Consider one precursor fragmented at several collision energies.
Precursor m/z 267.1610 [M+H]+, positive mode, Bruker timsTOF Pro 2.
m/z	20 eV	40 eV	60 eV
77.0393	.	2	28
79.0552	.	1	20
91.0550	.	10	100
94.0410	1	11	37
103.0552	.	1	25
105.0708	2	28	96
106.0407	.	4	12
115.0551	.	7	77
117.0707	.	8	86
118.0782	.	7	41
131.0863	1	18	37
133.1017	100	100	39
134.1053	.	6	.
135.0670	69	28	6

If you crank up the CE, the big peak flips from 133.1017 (C10H13+) to 91.0550 (C7H7+).
- For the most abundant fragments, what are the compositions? 135.0670 C6H7N4+, 133.1017 C10H13+, 131.0863 C10H11+, 118.0782 C9H10+, 117.0707 C9H9+, 115.0551 C9H7+, 106.0407 C5H4N3+, 105.0708 C8H9+
- Write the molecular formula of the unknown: C16H18N4
- What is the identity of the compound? 5-{[1-(2,4-dimethylphenyl)ethyl](methyl)amino}pyrazine-2-carbonitrile
- Please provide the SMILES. Cc1ccc(C(C)N(C)c2cnc(C#N)cn2)c(C)c1
